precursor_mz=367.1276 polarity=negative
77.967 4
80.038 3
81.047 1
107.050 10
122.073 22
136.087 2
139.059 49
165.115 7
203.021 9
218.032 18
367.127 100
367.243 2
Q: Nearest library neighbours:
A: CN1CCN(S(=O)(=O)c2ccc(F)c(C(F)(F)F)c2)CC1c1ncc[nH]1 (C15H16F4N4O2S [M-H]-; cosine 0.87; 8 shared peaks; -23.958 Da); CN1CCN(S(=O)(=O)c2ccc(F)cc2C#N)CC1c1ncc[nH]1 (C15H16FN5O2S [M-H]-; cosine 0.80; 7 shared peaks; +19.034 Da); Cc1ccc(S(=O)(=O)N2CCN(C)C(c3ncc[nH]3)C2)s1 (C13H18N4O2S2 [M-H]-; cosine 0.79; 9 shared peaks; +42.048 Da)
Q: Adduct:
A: [M-H]-
Q: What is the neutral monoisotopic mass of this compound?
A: 368.1341
Q: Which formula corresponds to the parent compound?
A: C16H24N4O2S2
Q: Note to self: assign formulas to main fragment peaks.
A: 218.032 C8H12NO2S2-, 139.059 C8H11S-, 122.073 C6H8N3-
Q: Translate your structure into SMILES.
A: CN1CCN(S(=O)(=O)c2ccc(C(C)(C)C)s2)CC1c1ncc[nH]1
Q: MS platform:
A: Bruker timsTOF Pro 2
Q: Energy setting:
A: stepped 20/40/60 eV
Q: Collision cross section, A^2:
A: 185.5
